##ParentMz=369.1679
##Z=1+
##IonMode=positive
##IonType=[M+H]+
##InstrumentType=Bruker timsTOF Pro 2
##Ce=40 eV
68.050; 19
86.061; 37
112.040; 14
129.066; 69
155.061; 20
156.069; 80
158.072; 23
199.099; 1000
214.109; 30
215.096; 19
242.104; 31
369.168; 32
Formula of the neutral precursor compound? C18H20N6O3
Which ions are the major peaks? 199.099 C11H11N4+, 156.069 C10H8N2+, 86.061 C4H8NO+
Compute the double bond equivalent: 12
What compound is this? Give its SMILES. CC(=O)N1CC(O)CC1c1nc(-c2ccc(-n3nc(C)cc3C)nc2)no1
